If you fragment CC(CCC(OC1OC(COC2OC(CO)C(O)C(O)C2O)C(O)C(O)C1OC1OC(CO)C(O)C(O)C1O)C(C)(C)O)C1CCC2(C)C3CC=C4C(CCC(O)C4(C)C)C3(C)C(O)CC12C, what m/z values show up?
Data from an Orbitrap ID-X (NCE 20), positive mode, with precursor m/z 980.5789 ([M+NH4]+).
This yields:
ProductMz | RelativeIntensity | Ion
85.028 | 0.24 | C4H5O2+
145.049 | 0.71 | C6H9O4+
163.060 | 0.48 | C6H11O5+
325.113 | 1.00 | 
423.362 | 0.56 | C30H47O+
441.371 | 0.36 | C30H49O2+
